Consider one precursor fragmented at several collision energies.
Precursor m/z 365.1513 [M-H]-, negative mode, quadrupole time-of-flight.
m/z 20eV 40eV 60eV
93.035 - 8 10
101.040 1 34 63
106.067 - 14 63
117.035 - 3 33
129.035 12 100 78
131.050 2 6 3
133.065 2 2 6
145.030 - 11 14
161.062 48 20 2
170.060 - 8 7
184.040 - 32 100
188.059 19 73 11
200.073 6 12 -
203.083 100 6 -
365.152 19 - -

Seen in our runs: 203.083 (C11H11N2O2-) tops the low-energy scan, 184.040 (C11H6NO2-) tops the high-energy scan.
Q: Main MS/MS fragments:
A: 203.083 C11H11N2O2-; 200.073 C12H10NO2-; 188.059 C10H8N2O2-; 184.040 C11H6NO2-; 161.062 C10H9O2-; 145.030 C9H5O2-; 129.035 C9H5O-; 117.035 C8H5O-
Q: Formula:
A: C21H22N2O4
Q: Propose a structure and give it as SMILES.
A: COCc1c(C(=O)N(C)CC(=O)Nc2ccc(C)cc2)oc2ccccc12
